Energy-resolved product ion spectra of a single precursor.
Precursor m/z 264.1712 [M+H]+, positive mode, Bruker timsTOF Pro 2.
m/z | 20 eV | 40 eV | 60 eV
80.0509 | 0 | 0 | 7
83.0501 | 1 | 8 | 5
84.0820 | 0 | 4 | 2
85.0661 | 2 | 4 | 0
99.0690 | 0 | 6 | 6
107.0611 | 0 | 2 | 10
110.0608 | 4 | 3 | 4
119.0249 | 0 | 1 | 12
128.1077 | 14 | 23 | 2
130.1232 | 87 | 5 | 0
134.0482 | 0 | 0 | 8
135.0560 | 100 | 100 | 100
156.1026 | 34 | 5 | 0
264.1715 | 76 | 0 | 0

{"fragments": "156.1026 C8H14NO2+, 135.0560 C7H7N2O+, 130.1232 C7H16NO+, 128.1077 C7H14NO+, 119.0249 C6H3N2O+, 107.0611 C6H7N2+", "formula": "C14H21N3O2", "smiles": "CCN(CC1CCCO1)C(=O)Nc1ccncc1C"}
